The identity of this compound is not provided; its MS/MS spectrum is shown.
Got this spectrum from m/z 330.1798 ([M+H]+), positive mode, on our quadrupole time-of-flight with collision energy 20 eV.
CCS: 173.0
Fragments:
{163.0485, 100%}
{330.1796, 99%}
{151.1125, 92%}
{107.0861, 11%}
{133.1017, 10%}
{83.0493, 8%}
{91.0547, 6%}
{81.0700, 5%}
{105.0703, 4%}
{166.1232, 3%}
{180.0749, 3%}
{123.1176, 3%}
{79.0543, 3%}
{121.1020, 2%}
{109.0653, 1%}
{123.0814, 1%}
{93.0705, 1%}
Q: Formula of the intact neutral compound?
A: C16H22F3N3O
Q: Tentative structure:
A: Cn1cc(CNC2C3CCOC3C23CCCC3)c(C(F)(F)F)n1
